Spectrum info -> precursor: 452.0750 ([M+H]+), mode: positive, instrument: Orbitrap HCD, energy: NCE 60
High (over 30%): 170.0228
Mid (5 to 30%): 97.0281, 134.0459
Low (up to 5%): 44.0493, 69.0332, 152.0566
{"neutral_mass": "451.0677", "precursor_ion": "C13H19ClN7O7S+", "fragments": "170.0228 C5H5ClN5+, 134.0459 C5H4N5+, 97.0281 C5H5O2+", "formula": "C13H18ClN7O7S", "rdbe": "8", "class": "Purine nucleosides", "groups": "amide, alcohol, primary amine, aniline nitrogen, sulfonamide, imidazole, pyrimidine", "name": "Ascamycin", "smiles": "CC(N)C(=O)NS(=O)(=O)OCC1OC(n2cnc3c(N)nc(Cl)nc32)C(O)C1O", "main_family": "Streptomycetaceae"}
